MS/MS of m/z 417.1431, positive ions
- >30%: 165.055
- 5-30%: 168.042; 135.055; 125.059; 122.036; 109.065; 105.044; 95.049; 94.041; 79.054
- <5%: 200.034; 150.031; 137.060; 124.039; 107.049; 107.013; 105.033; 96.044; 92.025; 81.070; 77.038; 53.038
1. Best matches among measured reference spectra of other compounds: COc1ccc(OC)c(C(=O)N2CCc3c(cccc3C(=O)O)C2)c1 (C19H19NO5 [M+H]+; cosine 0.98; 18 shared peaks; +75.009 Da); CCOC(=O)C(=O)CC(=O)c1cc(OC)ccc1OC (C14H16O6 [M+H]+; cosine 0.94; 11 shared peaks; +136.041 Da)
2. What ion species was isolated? [M+H]+
3. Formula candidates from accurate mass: C14H30Cl2N6S2 (+1.9 ppm), C24H20N2O5 (-3.4 ppm), C21H30Cl2O2S (+3.5 ppm); 99 CHNOPSFCl formulas within 5 ppm
4. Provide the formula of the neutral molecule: C24H20N2O5
5. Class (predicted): Organooxygen compounds
6. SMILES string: COc1ccc(OC)c(C(=O)c2oc3cc(NC(=O)c4ccccn4)ccc3c2C)c1
7. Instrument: Orbitrap ID-X
8. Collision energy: NCE 60
